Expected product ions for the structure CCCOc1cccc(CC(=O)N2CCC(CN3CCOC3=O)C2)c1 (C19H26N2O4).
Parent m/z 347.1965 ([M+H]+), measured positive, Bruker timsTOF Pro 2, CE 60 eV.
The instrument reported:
n	mass	norm. int. %
1	77.040	27
2	79.055	16
3	82.066	8
4	84.082	11
5	100.040	11
6	107.050	100
7	149.097	22
8	171.114	17
Collision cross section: 186.4
